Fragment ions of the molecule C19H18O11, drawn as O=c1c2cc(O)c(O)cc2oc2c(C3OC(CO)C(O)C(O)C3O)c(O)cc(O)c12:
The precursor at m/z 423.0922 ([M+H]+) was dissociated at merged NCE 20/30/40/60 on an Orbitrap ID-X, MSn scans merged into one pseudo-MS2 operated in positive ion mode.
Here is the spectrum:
BIG PEAKS (above 30% of base peak): [423.092 [C19H19O11+], 303.050 [C15H11O7+], 274.047 [C14H10O6+], 273.039 [C14H9O6+], 79.018 [C5H3O+]]
MID-SIZE PEAKS (5-30%): [405.081 [C19H17O10+], 387.071 [C19H15O9+], 327.050 [C17H11O7+]]
